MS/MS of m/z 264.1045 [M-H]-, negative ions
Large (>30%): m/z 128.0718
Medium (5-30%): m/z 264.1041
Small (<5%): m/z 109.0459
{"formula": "C14H16FNO3", "fragments": "128.0718 C6H10NO2-", "groups": "carboxylic acid, amide, benzene ring, pyrrolidine, aryl fluoride", "smiles": "C1(C)(C(=O)O)CCN(C(=O)Cc2ccc(F)cc2)C1", "name": "1-[2-(4-fluorophenyl)acetyl]-3-methylpyrrolidine-3-carboxylic acid", "instrument": "Bruker timsTOF Pro 2", "collision_energy": "20 eV", "ccs": "164.1"}
